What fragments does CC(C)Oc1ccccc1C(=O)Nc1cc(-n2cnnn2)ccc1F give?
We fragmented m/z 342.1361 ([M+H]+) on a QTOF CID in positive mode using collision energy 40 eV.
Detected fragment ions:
ABUNDANT: 121.0292 [C7H5O2+] | LESS ABUNDANT: 152.0636 93.0337 [C6H5O+] | LOW ABUNDANCE: 254.0734 152.0567 145.0610 125.0513 93.0356 145.0651 [C10H9O+] 152.0846 110.0404 [C6H5FN+] 111.0242 163.0312 206.0486 [C8H5FN5O+]
Ion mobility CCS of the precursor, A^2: 254.4
